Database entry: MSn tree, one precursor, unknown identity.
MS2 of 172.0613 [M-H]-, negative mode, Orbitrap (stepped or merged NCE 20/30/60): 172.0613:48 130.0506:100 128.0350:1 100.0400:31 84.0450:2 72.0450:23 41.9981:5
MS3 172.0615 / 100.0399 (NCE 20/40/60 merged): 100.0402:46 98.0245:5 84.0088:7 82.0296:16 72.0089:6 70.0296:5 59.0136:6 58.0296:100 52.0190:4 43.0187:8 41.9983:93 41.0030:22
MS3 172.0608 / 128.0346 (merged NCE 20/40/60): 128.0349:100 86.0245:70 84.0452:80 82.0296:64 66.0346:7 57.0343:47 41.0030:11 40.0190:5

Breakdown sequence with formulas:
C7H10NO4-, minus C3H4O2 gives C4H6NO2-
C7H10NO4-, minus C2H4O gives C5H6NO3-
{"formula": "C7H11NO4", "smiles": "CC(=O)N1CC(O)CC1C(=O)O"}
